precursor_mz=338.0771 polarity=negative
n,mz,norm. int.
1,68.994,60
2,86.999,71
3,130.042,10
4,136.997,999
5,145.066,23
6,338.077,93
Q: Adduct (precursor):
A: [M-H]-
Q: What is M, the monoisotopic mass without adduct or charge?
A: 339.0831
Q: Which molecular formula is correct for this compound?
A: C15H12F3N3O3
Q: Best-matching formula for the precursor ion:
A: C15H11F3N3O3-
Q: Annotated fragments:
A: 136.997 C3F3N2O-; 68.994 CF3-
Q: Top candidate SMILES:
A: CCc1ccc2occ(C(=O)NCc3noc(C(F)(F)F)n3)c2c1
Q: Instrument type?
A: Bruker timsTOF Pro 2
Q: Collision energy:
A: 20/40/60 eV combined
Q: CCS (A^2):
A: 188.8
